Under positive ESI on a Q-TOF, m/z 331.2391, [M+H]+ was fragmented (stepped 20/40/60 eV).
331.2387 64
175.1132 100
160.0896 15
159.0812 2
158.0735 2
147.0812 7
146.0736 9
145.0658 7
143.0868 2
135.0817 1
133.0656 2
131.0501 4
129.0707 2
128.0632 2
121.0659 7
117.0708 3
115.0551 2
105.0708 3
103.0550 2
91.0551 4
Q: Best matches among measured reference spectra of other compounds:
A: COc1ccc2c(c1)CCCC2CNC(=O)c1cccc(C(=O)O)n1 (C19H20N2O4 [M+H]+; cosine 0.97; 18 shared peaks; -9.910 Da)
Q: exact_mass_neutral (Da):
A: 330.2307
Q: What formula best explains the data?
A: C20H30N2O2
Q: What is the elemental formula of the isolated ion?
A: C20H31N2O2+
Q: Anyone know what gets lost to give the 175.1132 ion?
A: C8H16N2O
Q: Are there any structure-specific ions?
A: 91.0551 = benzyl/tropylium
Q: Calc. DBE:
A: 7
Q: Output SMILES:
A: C(NC1CCC(NC(C)=O)CC1)C1CCCc2cc(OC)ccc21
Q: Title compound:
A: N-(4-{[(6-methoxy-1,2,3,4-tetrahydronaphthalen-1-yl)methyl]amino}cyclohexyl)acetamide
